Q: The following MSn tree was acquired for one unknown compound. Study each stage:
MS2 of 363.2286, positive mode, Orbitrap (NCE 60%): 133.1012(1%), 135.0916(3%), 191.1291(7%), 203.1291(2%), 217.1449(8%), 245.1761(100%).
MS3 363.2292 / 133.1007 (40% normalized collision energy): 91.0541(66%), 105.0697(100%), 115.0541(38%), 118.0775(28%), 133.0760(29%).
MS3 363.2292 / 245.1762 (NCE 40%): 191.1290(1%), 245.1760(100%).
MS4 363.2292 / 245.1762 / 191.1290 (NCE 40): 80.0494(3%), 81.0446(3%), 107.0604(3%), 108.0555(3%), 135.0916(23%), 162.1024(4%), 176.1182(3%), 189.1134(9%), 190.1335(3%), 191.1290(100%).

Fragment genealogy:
C21H27N6+, minus C7H6N2 gives C14H21N4+, minus C4H6 gives C10H15N4+
Adduct	[M+H]+
Formula	C21H26N6
Smiles	c1ccc2c(c1)ncn2CC1CCCN1c1cc(N2CCCCC2)ncn1
